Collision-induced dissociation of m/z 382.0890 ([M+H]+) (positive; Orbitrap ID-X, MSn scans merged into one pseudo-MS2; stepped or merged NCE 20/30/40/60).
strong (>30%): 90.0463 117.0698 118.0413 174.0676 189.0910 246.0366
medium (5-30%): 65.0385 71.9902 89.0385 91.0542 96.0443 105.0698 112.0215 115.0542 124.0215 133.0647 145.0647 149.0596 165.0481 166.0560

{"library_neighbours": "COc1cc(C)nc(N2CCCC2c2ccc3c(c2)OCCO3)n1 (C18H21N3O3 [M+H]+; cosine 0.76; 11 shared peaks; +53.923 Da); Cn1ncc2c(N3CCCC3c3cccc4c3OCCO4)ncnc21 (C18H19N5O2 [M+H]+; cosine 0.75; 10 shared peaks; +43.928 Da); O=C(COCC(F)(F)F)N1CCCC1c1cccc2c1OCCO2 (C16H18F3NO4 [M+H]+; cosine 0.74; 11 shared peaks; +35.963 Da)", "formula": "C16H19N3O4S2", "fragments": "246.0366 C8H12N3O2S2+, 189.0910 C12H13O2+, 174.0676 C11H10O2+", "diagnostic_ions": "91.0542 = benzyl/tropylium", "rdbe": "9", "smiles": "Cc1nc(N2CCCC2c2ccc3c(c2)OCCO3)sc1S(N)(=O)=O"}
